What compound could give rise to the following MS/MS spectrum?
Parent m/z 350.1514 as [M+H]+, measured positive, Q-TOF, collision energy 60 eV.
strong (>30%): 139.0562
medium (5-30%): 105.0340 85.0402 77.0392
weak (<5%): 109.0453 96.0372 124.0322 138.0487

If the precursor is [M+H]+, then M = 350.1514 - 1.0073 = 349.1441 Da.
Filtering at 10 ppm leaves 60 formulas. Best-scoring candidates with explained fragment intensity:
C17H20FN3O4 +1.0 ppm, 100%
C10H20FN9O2S -1.0 ppm, 100%
C14H21F2N3O5 -2.3 ppm, 100%
C10H17F2N9O3 +5.4 ppm, 100%
C15H17F2N7O -6.1 ppm, 100%
Tie-break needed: C17H20FN3O4 = C14H21F2N3O5 on fragment coverage. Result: C17H20FN3O4 (+1.0 ppm, RDBE 9).
Peak-by-peak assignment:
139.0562 C8H8FO+, loss of C9H13N3O3
109.0453 C7H6F+, loss of C10H15N3O4; fluorobenzyl
105.0340 C7H5O+, loss of C10H16FN3O3
96.0372 C6H5F+, loss of C11H16N3O4
85.0402 C3H5N2O+, loss of C14H16FNO3
Substructures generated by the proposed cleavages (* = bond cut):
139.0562 *Cc1ccc(OC)c(F)c1
109.0453 *Cc1ccc(*)c(F)c1
105.0340 *c1ccc(OC)c(*)c1
96.0372 *c1ccc(*)c(F)c1
Solution: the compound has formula C17H20FN3O4 and SMILES COc1ccc(CCC(=O)NC2COCC2Oc2cn[nH]c2)cc1F.
